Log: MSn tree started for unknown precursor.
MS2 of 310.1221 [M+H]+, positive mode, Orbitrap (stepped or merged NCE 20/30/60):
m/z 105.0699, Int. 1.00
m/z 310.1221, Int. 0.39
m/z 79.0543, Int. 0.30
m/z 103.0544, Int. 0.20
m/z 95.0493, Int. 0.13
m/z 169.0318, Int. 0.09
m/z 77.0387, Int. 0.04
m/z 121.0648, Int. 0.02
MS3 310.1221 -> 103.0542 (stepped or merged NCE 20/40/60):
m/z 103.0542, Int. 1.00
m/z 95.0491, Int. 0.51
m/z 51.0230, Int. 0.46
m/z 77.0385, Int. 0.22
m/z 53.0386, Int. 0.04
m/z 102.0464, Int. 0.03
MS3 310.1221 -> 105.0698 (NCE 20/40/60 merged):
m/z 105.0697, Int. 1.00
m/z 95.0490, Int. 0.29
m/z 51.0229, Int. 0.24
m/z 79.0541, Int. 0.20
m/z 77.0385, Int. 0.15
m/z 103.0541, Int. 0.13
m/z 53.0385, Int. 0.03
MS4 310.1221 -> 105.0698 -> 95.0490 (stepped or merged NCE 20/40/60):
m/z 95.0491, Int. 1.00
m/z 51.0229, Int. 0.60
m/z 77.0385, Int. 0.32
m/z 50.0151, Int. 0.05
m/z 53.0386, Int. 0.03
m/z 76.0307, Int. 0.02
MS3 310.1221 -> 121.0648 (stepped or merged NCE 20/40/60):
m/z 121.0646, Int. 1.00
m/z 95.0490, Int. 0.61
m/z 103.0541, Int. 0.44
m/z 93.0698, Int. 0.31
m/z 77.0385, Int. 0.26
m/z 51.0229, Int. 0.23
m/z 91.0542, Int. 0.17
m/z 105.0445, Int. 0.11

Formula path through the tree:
C14H20N3O3S+ -(C6H13N3O3S)-> C8H7+
C14H20N3O3S+ -(C6H11N3O3S)-> C8H9+
1. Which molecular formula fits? C14H19N3O3S
2. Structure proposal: CCc1ccccc1S(=O)(=O)Nc1nnc(C(C)(C)C)o1
